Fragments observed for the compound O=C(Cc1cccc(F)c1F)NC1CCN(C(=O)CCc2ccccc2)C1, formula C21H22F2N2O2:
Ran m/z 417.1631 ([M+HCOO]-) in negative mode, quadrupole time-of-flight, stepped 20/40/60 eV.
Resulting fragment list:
above 30% of base peak: [127.0366 [C7H5F2-]	351.1512 [C21H20FN2O2-]	371.1575 [C21H21F2N2O2-]]
5-30%: [150.0355 [C8H5FNO-]]
below 5%: [107.0296 [C7H4F-]	149.0270	219.0924	219.0978]
